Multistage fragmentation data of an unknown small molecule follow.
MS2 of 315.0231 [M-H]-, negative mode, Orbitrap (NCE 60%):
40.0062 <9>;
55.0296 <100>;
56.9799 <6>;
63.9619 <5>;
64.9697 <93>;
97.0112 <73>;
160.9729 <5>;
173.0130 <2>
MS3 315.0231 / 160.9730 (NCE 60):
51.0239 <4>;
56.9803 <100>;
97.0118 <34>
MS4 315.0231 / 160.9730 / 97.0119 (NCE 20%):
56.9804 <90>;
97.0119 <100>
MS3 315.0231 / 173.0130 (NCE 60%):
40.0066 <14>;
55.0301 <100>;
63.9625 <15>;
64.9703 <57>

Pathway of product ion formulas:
C10H11N4O4S2-, minus C5H6N4O2 gives C5H5O2S2-, minus O2S gives C5H5S-
C10H11N4O4S2-, minus C6H6O2S gives C4H5N4O2S-
- What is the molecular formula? C10H12N4O4S2
- Give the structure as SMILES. Cc1csc(C(=O)O)c1S(=O)(=O)NCc1nncn1C
